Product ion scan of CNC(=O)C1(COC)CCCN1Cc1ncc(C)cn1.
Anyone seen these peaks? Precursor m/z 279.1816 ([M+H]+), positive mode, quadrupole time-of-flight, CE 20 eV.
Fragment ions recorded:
279.181; 21 | 247.156; 15 | 220.145; 100 | 216.114; 5 | 190.135; 5 | 188.119; 4
Ion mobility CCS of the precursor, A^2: 164.2
